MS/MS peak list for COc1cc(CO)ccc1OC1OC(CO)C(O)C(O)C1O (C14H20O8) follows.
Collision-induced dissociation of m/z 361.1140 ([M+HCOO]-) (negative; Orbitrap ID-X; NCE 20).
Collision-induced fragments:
strong (>30%): 44.9978 [CHO2-]
medium (5-30%): 153.0556 [C8H9O3-]
